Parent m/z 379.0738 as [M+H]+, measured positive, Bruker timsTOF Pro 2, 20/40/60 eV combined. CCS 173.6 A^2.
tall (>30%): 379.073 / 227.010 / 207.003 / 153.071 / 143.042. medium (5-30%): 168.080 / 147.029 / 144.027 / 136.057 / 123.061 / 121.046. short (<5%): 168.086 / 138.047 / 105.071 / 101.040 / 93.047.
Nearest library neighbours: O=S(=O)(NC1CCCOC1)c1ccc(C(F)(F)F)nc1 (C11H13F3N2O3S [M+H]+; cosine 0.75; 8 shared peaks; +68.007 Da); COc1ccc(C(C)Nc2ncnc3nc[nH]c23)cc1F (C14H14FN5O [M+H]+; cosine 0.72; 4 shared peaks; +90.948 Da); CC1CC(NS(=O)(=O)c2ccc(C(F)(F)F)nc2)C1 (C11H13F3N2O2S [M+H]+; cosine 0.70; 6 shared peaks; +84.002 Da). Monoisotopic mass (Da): 378.0661. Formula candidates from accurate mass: C18H16FO6P (-0.9 ppm), C15H14F4N2O3S (+1.1 ppm), C17H15FN2O5S (-5.4 ppm), C16H21F2O2PS2 (-6.2 ppm), C14H16ClFN2O7 (+9.3 ppm); 183 CHNOPSFCl formulas within 10 ppm. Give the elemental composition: C15H14F4N2O3S. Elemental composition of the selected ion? C15H15F4N2O3S+. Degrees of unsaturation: 8. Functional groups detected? methoxy, sulfonamide, benzene ring, pyridine, trifluoromethyl, aryl fluoride. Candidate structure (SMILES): COCC(NS(=O)(=O)c1ccc(C(F)(F)F)nc1)c1ccc(F)cc1.
